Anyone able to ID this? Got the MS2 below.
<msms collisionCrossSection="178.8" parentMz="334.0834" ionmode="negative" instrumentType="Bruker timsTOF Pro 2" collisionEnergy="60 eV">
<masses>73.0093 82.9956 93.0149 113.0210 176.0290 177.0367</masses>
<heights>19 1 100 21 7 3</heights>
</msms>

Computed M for [M-H]-: 334.0834 + 1.0073 = 335.0907
80 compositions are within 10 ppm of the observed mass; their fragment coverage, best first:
C9H15FN7O4P -0.1 ppm, 100%
C16H15F2N3OS +0.9 ppm, 100%
C15H14FN3O5 -3.2 ppm, 100%
C13H13F4N3O3 +4.1 ppm, 100%
C11H10FN9O3 +4.8 ppm, 100%
Equal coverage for C16H15F2N3OS and C15H14FN3O5 in the MS/MS; the formula we report is C16H15F2N3OS (+0.9 ppm, RDBE 10).
Identify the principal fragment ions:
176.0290 C8H6N3S-, loss of C8H8F2O
113.0210 C6H3F2-, loss of C10H11N3OS
93.0149 C6H2F-, loss of C10H12FN3OS
Identified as OCCn1nc(-c2cccs2)cc1NCc1cc(F)ccc1F (molecular formula C16H15F2N3OS).
